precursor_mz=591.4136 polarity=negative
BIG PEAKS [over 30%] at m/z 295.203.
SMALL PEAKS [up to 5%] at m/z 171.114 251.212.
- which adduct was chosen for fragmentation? [2M-H]-
- What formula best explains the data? C16H28N2O3
- 2D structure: CCC(C(=O)O)N1CCN(C(=O)CC2CCCCC2)CC1
- Instrument: Bruker timsTOF Pro 2
- Collision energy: 20/40/60 eV combined
- Collision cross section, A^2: 251.0
